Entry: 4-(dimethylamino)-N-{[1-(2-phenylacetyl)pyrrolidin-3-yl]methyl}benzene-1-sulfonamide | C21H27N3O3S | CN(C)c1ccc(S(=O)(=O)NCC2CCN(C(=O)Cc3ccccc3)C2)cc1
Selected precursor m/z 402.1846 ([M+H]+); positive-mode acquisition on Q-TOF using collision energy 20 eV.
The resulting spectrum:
mz_values = np.array([120.082,136.077,184.043,186.041,201.139,284.143,402.186])
intensity_values = np.array([13,11,100,6,8,4,59])
CCS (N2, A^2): 197.2
